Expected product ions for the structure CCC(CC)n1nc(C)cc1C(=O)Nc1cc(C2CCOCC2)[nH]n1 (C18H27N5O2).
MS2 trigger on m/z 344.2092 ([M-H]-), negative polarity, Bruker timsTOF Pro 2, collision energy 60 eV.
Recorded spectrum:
weak, 0-5%: [160.0518 [C8H6N3O-]]
medium, 5-30%: [192.0779 [C9H10N3O2-] 174.0674 [C9H8N3O-] 81.0454 [C4H5N2-]]
strong, 30-100%: [162.0673 [C8H8N3O-] 147.0440]
